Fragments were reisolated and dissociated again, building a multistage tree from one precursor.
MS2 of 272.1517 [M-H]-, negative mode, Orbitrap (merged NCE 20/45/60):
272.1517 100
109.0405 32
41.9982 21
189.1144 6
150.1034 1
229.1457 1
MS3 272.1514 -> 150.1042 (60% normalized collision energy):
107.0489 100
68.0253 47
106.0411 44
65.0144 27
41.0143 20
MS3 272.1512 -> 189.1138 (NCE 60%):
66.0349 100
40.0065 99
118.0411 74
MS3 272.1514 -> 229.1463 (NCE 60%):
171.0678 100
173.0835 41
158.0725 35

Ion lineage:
C14H18N5O- -(C6H6N2O)-> C8H12N3-
C14H18N5O- -(CHNO)-> C13H17N4-
- What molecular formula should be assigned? C14H19N5O
- Can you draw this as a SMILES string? Cc1cc(=O)[nH]c(CNc2cc(CC(C)C)ncn2)n1
